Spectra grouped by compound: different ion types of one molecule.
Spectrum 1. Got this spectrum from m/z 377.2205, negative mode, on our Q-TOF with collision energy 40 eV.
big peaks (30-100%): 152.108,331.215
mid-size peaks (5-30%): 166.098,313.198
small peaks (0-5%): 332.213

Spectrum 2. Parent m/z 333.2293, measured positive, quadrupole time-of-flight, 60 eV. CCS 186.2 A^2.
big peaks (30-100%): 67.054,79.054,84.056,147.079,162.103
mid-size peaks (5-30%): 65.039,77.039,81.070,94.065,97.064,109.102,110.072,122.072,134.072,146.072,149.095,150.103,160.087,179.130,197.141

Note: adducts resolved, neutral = 332.2223 from 377.2205 as [M+HCOO]-; 332.2220 from 333.2293 as [M+H]+.
Give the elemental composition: C18H28N4O2
Can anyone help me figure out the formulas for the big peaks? from the [M+HCOO]- precursor, 331.215 C18H27N4O2-, 166.098 C8H12N3O-, 152.108 C9H14NO-
Please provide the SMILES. Cn1cnnc1C1CC(O)C(CNC(=O)C2CCC3(CC2)CC3)C1
